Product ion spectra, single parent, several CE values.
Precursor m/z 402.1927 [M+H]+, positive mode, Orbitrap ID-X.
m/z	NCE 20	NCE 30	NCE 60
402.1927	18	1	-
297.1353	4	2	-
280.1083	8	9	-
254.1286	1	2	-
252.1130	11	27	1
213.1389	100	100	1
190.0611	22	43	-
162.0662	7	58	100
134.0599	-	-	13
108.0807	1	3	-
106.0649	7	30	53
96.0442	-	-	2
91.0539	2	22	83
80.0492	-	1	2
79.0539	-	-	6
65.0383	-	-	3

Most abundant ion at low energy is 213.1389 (C14H17N2+); at high energy it is 162.0662 (C8H8N3O+).
- Annotate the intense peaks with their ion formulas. 213.1389 C14H17N2+, 190.0611 C9H8N3O2+, 162.0662 C8H8N3O+, 134.0599 C8H8NO+, 106.0649 C7H8N+, 91.0539 C7H7+
- Which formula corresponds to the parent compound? C23H23N5O2
- Output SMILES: Cc1nc2cc[nH]n2c(=O)c1CC(=O)N(Cc1ccccc1)C(C)c1ccccn1
